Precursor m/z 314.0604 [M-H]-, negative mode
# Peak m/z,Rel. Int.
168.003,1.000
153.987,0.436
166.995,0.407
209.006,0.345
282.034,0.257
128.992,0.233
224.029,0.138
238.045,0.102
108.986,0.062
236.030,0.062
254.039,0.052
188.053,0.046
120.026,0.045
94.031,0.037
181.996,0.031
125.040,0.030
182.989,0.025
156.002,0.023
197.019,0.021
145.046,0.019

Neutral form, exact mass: 315.0674
Which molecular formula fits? C14H15ClFNO4
Neutral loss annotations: CH4O (methanol) to 282.034
Structure, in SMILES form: COC(=O)C(NC(=O)C1CCOC1)c1ccc(Cl)c(F)c1
Instrument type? Bruker timsTOF Pro 2
Energy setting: 40 eV
CCS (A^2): 166.9
